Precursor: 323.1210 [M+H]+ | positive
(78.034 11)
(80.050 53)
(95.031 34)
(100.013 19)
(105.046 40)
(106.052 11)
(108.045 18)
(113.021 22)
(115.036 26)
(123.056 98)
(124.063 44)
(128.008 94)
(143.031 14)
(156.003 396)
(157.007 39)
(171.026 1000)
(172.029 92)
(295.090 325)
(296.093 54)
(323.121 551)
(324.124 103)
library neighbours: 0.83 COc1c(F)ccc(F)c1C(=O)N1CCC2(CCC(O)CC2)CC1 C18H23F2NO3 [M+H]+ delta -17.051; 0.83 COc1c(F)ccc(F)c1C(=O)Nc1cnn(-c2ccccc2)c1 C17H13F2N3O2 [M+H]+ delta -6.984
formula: C16H16F2N2O3
rdbe: 9
groups: amide; methoxy; benzene ring; pyridine; aryl fluoride
smiles: CCOc1cc(CNC(=O)c2c(F)ccc(F)c2OC)ccn1
instrument: Bruker timsTOF Pro 2
collision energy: stepped 20/40/60 eV
ccs: 172.4
